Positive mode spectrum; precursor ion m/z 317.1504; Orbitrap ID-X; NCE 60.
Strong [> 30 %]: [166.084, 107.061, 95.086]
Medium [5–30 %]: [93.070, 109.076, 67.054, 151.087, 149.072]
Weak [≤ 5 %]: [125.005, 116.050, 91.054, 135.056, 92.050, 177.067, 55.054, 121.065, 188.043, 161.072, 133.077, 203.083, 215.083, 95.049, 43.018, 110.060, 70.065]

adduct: [M+H]+
formula: C17H20N2O4
smiles: N(C(C)=O)c1ccc(NC(=O)C2CC(C)=CCC2C(=O)O)cc1
name: 6-[(4-acetamidophenyl)carbamoyl]-4-methylcyclohex-3-ene-1-carboxylic acid
